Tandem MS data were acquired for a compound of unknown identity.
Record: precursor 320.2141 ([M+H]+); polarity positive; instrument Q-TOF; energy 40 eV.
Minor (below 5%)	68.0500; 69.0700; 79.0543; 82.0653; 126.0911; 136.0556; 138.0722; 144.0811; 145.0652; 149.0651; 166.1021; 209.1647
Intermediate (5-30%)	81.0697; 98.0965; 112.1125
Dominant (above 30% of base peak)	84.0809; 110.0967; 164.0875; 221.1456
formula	C18H26FN3O
smiles	CC(C(=O)N1CCCC1)N1CCC(Nc2ccccc2F)CC1
